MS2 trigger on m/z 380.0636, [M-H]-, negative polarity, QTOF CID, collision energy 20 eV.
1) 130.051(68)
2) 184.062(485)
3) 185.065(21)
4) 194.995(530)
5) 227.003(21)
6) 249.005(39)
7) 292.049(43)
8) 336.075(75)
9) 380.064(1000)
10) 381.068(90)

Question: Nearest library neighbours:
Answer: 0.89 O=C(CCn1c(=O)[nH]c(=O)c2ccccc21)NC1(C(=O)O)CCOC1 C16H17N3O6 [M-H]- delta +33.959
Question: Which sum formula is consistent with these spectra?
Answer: C14H15ClF3N3O4
Question: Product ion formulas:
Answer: 336.075 C13H14ClF3N3O2-, 292.049 C13H11ClN3O3-, 194.995 C6H3ClF3N2-, 184.062 C8H10NO4-, 130.051 C5H8NO3-
Question: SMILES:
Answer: O=C(O)C1CN(C(=O)CCNc2ncc(C(F)(F)F)cc2Cl)CCO1
Question: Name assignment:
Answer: 4-(3-{[3-chloro-5-(trifluoromethyl)pyridin-2-yl]amino}propanoyl)morpholine-2-carboxylic acid
